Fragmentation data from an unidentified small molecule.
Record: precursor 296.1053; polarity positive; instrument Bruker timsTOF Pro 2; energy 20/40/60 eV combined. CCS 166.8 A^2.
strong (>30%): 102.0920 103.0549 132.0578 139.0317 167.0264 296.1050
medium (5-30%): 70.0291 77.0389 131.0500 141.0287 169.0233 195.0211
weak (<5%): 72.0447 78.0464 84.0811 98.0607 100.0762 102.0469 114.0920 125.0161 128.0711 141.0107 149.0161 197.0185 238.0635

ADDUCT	[M+H]+
FORMULA	C15H18ClNO3
SMILES	CC1COCCN1C(=O)C1COc2ccc(Cl)cc2C1
